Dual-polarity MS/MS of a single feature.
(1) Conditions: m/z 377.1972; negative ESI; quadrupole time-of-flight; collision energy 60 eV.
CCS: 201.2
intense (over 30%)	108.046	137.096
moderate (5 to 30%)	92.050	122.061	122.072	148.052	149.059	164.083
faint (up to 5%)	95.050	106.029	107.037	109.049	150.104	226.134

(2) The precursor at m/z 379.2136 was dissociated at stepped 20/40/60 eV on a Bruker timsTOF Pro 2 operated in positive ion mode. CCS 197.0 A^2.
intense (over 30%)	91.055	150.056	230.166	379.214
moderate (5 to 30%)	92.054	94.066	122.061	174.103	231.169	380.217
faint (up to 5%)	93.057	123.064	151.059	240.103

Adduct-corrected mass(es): 378.2045 from 377.1972 as [M-H]-; 378.2063 from 379.2136 as [M+H]+.
formula	C22H26N4O2
fragments	from the [M+H]+ precursor, 230.166 C14H20N3+, 150.056 C8H8NO2+, 122.061 C7H8NO+, 94.066 C6H8N+, 91.055 C7H7+
smiles	Cc1ccn(CC(=O)Nc2cc(C(C)(C)C)nn2Cc2ccccc2)c(=O)c1
